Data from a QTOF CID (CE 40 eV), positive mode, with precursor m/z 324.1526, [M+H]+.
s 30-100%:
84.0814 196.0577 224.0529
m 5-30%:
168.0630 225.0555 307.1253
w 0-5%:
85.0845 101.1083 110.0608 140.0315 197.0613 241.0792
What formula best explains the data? C16H19F2N3O2. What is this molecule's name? 3-(3-aminopiperidine-1-carbonyl)-1-(3,5-difluorophenyl)pyrrolidin-2-one. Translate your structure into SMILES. NC1CCCN(C(=O)C2CCN(c3cc(F)cc(F)c3)C2=O)C1.
